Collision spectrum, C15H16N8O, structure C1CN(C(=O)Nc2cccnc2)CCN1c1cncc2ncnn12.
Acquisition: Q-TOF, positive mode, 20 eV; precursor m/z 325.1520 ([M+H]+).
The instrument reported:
95.0603,9 "C5H7N2+"
121.0399,100 "C6H5N2O+"
189.0894,3 "C8H9N6+"
205.1201,96 "C9H13N6+"
231.0993,17 "C10H11N6O+"
325.1529,18 "C15H17N8O+"
